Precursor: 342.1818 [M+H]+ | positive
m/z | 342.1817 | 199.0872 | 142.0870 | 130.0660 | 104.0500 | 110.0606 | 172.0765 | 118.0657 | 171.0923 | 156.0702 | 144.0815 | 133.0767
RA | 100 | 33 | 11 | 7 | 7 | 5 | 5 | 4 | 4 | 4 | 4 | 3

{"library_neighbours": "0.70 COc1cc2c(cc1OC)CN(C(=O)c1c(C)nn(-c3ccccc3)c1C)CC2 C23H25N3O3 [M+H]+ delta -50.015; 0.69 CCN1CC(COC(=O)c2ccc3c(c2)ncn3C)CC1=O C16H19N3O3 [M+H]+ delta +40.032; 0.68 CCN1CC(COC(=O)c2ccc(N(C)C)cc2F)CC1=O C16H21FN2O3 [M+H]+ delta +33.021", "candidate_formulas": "C19H23N3O3 (+1.7 ppm), C14H29F2N3S2 (-7.5 ppm), C16H24F5NO (-9.6 ppm); 40 CHNOPSFCl formulas within 10 ppm", "formula": "C19H23N3O3", "smiles": "COC(=O)C1CCN(C(=O)c2c(C)nn(-c3ccccc3)c2C)CC1", "instrument": "Bruker timsTOF Pro 2", "collision_energy": "20/40/60 eV combined", "ccs": "188.5"}
